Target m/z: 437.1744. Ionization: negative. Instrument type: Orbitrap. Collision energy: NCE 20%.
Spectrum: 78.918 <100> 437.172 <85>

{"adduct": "[M+Cl]-", "neutral_mass": "402.2042", "formula": "C23H30O6", "rdbe": "9"}
